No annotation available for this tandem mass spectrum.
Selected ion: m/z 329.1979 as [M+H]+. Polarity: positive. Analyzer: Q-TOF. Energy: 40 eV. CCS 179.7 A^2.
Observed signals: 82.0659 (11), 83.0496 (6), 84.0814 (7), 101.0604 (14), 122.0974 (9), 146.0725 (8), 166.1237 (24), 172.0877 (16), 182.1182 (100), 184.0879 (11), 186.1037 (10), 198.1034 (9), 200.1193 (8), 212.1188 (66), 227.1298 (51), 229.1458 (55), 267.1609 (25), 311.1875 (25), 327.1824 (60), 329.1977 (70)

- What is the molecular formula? C18H24N4O2
- Which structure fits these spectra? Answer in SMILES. O=C(O)CCCCN1CCC(c2nc(-c3ccccc3)n[nH]2)CC1
